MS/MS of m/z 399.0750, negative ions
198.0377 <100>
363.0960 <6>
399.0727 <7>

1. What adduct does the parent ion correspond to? [M+Cl]-
2. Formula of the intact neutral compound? C18H18F2N2O2S
3. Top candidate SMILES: O=C(CCSCCC(=O)Nc1cccc(F)c1)Nc1cccc(F)c1
4. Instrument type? Orbitrap ID-X
5. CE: NCE 15
